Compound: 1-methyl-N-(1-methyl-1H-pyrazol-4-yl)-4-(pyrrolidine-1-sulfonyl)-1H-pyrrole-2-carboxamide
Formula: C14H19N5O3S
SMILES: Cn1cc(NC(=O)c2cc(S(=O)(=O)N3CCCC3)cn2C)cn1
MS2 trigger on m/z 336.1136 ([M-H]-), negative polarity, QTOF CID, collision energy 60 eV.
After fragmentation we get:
big peaks [over 30%]:
63.9625 [O2S-]	78.0351 [C5H4N-]	141.9972 [C5H4NO2S-]
mid-size peaks [5 to 30%]:
79.0425 [C5H5N-]	94.0300	134.0274 [C4H8NO2S-]	143.0045	144.0115 [C5H6NO2S-]
